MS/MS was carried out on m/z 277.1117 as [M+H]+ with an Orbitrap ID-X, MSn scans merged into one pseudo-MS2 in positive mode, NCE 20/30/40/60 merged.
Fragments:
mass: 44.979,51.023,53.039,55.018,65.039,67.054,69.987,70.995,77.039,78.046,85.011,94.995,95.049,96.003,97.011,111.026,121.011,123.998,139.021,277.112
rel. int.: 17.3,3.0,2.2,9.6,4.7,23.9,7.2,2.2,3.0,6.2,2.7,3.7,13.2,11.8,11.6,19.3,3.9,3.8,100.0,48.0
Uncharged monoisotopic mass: 276.1045. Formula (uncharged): C13H16N4OS. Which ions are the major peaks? 139.021 C7H7OS+; 121.011 C7H5S+; 111.026 C6H7S+; 97.011 C5H5S+; 96.003 C5H4S+. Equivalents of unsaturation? 8. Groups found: amide; thiophene. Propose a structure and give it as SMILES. CCc1ccsc1C(=O)Nc1nnc(C)n1C1CC1.
